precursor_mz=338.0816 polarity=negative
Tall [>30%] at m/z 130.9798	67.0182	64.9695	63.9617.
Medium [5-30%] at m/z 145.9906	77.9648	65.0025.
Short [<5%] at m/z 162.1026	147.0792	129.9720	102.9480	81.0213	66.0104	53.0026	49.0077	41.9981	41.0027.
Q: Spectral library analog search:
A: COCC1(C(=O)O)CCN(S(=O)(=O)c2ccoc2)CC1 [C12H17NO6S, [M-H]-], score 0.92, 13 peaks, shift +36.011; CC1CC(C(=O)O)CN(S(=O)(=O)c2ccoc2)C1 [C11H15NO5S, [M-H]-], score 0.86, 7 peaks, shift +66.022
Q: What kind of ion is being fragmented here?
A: [M-H]-
Q: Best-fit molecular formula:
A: C14H17N3O5S
Q: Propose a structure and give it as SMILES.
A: O=C(O)c1cn(C)nc1C1CCCN(S(=O)(=O)c2ccoc2)C1
Q: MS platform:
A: Orbitrap ID-X
Q: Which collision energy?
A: NCE 60%
